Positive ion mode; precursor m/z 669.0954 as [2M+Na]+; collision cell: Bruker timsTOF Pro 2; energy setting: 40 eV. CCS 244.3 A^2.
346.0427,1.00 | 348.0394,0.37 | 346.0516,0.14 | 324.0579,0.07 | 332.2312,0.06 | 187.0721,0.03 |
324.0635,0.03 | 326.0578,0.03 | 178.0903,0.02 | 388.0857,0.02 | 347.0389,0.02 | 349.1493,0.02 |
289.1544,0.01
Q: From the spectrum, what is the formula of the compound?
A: C13H13ClF3NO3
Q: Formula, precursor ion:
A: C26H26Cl2F6N2NaO6+
Q: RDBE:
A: 6
